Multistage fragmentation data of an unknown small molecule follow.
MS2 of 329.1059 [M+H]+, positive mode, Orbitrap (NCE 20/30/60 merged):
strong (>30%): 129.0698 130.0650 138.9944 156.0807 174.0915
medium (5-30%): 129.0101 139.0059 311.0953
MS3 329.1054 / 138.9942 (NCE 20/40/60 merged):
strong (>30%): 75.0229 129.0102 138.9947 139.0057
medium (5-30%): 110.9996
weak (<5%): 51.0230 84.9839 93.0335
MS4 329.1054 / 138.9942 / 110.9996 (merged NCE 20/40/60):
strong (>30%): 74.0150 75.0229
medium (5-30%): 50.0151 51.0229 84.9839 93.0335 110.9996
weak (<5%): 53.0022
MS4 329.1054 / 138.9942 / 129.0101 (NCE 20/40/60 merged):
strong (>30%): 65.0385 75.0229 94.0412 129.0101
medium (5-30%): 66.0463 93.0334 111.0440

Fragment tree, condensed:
C18H18ClN2O2+, minus C11H14N2O gives C7H4ClO+, minus CO gives C6H4Cl+
formula	C18H17ClN2O2
smiles	O=C(NC(CO)Cc1c[nH]c2ccccc12)c1ccc(Cl)cc1
